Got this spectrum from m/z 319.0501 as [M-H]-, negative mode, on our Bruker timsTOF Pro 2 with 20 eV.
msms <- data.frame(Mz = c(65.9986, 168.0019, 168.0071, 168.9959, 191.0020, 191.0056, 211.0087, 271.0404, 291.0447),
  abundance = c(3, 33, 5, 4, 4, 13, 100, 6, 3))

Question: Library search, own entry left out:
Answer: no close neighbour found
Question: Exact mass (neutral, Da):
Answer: 320.0589
Question: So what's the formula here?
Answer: C13H10ClFN6O
Question: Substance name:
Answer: 1-(3-chloro-2-fluorophenyl)-N-[(1H-imidazol-2-yl)methyl]-1H-1,2,3-triazole-4-carboxamide
Question: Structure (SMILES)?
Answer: n1cc[nH]c1CNC(=O)c1cn(-c2cccc(Cl)c2F)nn1
